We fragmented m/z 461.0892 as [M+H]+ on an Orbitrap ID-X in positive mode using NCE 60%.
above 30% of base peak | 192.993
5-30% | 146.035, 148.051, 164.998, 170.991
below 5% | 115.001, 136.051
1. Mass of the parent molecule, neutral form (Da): 460.0817
2. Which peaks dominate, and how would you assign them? 192.993 C7H4F3OS+, 170.991 C7H4FO2S+, 148.051 C7H6N3O+, 146.035 C7H4N3O+
3. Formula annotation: C21H15F3N4O3S
4. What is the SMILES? O=C(NCc1ccc(S(=O)(=O)c2cccc(C(F)(F)F)c2)cc1)c1cnc2[nH]ncc2c1
